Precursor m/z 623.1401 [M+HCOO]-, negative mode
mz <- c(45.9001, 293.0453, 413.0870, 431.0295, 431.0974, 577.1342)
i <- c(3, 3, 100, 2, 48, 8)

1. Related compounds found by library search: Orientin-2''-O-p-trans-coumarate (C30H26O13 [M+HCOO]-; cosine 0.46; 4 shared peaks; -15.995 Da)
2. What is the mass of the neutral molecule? 578.1424
3. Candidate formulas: C27H21ClF6N6 (-0.3 ppm), C30H26O12 (-0.9 ppm), C17H33F3N2O12S2 (-1.4 ppm), C19H28F2N2O16 (+2.1 ppm); 426 CHNOPSFCl formulas within 5 ppm
4. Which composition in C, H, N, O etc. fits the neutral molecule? C30H26O12
5. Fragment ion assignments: 577.1342 C30H25O12-, 431.0974 C21H19O10-, 413.0870 C21H17O9-, 293.0453 C17H9O5-
6. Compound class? Phenylpropanoids and polyketides > Flavonoids
7. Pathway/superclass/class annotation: Shikimates and Phenylpropanoids; Flavonoids
8. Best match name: Vitexin 2''-O-p-coumarate
9. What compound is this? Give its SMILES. O=C(C=Cc1ccc(O)cc1)OC1C(c2c(O)cc(O)c3c(=O)cc(-c4ccc(O)cc4)oc23)OC(CO)C(O)C1O
10. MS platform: Orbitrap ID-X
11. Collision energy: 20% (normalized)
